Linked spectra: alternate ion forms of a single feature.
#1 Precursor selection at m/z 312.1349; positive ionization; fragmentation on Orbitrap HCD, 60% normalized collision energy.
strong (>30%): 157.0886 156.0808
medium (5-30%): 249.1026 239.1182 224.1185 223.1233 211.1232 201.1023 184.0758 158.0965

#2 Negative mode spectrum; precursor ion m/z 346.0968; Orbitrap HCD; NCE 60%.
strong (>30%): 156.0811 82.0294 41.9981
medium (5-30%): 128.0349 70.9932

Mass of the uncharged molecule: 311.1276 from 312.1349 as [M+H]+; 311.1274 from 346.0968 as [M+Cl]-.
Formula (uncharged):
C17H17N3O3
Which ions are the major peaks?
from the [M+H]+ precursor, 239.1182 C15H15N2O+; 201.1023 C12H13N2O+; 158.0965 C11H12N+; 157.0886 C11H11N+; 156.0808 C11H10N+
Give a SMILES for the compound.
Cc1ccc2nc(C)cc(C(=O)NC3CCC(=O)NC3=O)c2c1
